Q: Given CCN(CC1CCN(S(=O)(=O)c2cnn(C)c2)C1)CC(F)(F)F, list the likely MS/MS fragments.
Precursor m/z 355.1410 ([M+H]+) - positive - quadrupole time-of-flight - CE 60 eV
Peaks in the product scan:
145.0071 999
112.0375 255
97.0404 237
92.0315 185
140.0688 160
81.0457 142
82.0659 84
Ion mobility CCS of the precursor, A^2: 173.0
